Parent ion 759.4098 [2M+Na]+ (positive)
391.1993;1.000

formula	C22H28N2O3
precursor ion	C44H56N4NaO6+
fragments	391.1993 C22H28N2NaO3+
instrument	Bruker timsTOF Pro 2
collision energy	stepped 20/40/60 eV
ccs	275.4
